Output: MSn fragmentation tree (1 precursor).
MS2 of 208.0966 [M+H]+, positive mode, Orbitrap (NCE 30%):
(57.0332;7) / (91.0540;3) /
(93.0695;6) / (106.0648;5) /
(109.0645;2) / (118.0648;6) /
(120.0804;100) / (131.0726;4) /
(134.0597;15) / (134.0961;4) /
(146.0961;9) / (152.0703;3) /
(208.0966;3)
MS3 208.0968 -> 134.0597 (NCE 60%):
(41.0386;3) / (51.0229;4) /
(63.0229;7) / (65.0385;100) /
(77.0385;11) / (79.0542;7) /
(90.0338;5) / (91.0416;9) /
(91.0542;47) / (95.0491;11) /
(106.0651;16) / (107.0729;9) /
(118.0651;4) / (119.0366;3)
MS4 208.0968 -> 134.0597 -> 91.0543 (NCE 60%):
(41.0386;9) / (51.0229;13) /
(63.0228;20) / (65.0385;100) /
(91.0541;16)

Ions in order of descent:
C11H14NO3+ -(C3H6O2)-> C8H8NO+ -(CHNO)-> C7H7+
Formula: C11H13NO3
Class: Toluenes
Smiles: Cc1cccc(N2CC(CO)OC2=O)c1
Name: Toloxatone
